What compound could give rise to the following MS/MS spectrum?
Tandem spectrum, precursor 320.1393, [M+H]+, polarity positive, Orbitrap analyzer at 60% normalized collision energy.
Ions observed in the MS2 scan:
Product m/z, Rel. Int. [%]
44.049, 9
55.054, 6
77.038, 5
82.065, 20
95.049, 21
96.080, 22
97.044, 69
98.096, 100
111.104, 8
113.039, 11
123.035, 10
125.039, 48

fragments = 125.039 C7H6FO+, 98.096 C6H12N+, 97.044 C6H6F+, 96.080 C6H10N+, 95.049 C6H7O+
formula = C16H18FN3O3
groups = amide; benzene ring; aryl fluoride
smiles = O=C(COc1ccccc1F)N1CCCCCC1c1ncon1
